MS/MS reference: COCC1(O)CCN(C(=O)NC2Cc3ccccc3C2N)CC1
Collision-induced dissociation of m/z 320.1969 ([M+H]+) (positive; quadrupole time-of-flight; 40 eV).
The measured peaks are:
above 30% of base peak	96.081 [C6H10N+]
5-30%	79.055 [C6H7+] / 81.058 [C5H7N+] / 94.066 [C6H8N+] / 99.081 [C6H11O+] / 128.108 [C7H14NO+] / 140.071 [C7H10NO2+]
below 5%	77.039 [C6H5+] / 80.050 [C5H6N+] / 98.097 [C6H12N+] / 132.081 [C9H10N+]
CCS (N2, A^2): 181.7
